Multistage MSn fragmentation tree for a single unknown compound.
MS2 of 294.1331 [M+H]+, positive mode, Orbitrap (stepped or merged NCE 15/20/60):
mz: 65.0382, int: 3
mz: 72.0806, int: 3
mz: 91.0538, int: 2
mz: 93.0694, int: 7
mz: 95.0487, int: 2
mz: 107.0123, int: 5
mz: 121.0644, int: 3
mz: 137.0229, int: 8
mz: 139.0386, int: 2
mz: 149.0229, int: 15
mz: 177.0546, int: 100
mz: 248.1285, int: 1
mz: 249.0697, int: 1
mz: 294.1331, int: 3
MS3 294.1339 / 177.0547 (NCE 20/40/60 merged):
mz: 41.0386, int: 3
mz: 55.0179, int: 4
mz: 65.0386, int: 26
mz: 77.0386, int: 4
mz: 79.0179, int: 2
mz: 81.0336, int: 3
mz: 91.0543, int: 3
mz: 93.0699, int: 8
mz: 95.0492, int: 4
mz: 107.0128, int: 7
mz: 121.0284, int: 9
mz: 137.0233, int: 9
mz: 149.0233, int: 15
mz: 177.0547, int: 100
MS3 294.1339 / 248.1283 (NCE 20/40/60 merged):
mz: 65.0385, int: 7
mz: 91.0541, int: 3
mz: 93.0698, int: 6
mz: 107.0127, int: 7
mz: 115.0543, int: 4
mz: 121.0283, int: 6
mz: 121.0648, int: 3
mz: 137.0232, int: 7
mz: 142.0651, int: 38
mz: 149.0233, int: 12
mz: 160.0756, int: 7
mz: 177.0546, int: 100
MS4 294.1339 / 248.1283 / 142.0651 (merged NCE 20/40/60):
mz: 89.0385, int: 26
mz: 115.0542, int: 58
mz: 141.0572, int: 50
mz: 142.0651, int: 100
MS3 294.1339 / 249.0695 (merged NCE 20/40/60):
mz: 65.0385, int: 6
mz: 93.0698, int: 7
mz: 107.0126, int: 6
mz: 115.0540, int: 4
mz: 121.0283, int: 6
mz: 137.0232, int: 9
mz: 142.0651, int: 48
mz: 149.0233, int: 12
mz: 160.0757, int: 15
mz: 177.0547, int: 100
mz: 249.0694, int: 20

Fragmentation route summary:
C15H20NO5+, minus C5H11NO2 gives C10H9O3+
C15H20NO5+, minus CH2O2 gives C14H18NO3+, minus C4H10O3 gives C10H8N+
Formula: C15H19NO5
Smiles: CC(C)C(NC(=O)c1ccc2c(c1)OCCCO2)C(=O)O
